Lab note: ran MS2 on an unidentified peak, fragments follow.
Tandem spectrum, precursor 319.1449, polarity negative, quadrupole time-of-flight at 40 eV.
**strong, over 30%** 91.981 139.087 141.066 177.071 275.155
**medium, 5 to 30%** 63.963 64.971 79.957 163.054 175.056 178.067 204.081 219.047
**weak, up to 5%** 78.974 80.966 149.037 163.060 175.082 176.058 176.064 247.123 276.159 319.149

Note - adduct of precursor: [M-H]-. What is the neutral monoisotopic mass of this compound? 320.1518. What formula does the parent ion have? C12H23N4O4S-. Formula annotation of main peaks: 275.155 C11H23N4O2S-, 177.071 C6H13N2O2S-, 141.066 C6H9N2O2-, 139.087 C7H11N2O-, 91.981 CH2NO2S-. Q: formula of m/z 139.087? C7H11N2O-. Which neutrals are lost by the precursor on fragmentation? CO2 (carbon dioxide) to 275.155. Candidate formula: C12H24N4O4S. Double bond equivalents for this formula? 3. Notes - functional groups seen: carboxylic acid, tertiary amine, sulfonamide, piperazine. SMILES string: CC(C(=O)O)N1CCN(S(=O)(=O)N2CCN(C)CC2)CC1.
